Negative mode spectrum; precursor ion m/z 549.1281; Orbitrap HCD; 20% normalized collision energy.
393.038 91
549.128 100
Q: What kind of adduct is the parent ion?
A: [M-H]-
Q: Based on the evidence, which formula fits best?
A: C25H23FN8O2S2
Q: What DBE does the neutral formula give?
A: 18
Q: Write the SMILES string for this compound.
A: O=C(NCCN1CCOCC1)Nc1nc2ccc(Sc3nnc4ccc(-c5ccc(F)cc5)nn34)cc2s1
